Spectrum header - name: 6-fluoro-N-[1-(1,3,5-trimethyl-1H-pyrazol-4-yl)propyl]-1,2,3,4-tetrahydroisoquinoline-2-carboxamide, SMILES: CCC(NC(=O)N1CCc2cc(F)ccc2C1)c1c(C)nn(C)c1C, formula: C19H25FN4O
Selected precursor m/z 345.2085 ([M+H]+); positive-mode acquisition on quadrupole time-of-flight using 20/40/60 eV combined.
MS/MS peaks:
**30-100%** 151.124,111.092 [C6H11N2+],345.209 [C19H26FN4O+],194.130 [C10H16N3O+]
**5-30%** 178.067 [C10H9FNO+],160.056 [C10H7FN+],123.092 [C7H11N2+],135.061 [C9H8F+],109.076 [C6H9N2+]
**0-5%** 84.045 [C4H6NO+],235.125 [C13H16FN2O+]
Ion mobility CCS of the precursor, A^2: 186.9
